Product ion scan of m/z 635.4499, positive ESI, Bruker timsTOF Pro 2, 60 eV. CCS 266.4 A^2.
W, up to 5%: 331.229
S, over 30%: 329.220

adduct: [2M+Na]+
formula: C18H30N2O2
fragments: 329.220 C18H30N2NaO2+
rdbe: 5
